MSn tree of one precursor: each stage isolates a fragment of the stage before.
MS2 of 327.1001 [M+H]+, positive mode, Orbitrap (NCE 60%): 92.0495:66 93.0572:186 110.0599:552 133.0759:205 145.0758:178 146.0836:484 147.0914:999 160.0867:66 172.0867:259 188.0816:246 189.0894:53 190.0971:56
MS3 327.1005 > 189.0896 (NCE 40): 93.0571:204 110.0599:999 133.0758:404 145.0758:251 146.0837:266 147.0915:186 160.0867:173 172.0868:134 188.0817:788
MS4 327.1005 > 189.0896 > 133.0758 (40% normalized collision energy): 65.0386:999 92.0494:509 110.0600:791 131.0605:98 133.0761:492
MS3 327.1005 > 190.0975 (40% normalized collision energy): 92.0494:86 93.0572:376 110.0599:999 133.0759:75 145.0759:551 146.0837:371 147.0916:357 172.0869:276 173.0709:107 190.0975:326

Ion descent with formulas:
C17H16ClN4O+ -(C7H4ClN)-> C10H12N3O+
Formula: C17H15ClN4O
Smiles: Cc1ccc2nc(C)c(C(=O)NN=Cc3cccc(Cl)c3)n2c1
Name: N'-(3-chlorobenzylidene)-2,6-dimethylimidazo[1,2-a]pyridine-3-carbohydrazide
